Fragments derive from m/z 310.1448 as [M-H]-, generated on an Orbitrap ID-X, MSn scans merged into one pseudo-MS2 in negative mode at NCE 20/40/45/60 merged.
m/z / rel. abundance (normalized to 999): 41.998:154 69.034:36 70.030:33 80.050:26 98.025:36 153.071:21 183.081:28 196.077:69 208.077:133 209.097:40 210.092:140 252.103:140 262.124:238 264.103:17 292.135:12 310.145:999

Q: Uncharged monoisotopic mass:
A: 311.1521
Q: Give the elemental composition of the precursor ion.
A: C19H20NO3-
Q: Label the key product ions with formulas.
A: 262.124 C18H16NO-; 252.103 C16H14NO2-; 210.092 C14H12NO-; 208.077 C14H10NO-; 196.077 C13H10NO-; 98.025 C4H4NO2-; 69.034 C4H5O-; 41.998 CNO-
Q: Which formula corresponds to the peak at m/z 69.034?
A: C4H5O-
Q: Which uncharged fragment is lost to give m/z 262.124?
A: CH4O2
Q: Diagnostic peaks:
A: 41.998 = cyanate
Q: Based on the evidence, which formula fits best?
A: C19H21NO3
Q: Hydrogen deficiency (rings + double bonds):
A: 10
Q: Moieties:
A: amide; alcohol; benzene ring
Q: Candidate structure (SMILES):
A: O=C(NCC1(O)CCOCC1)c1ccc(-c2ccccc2)cc1
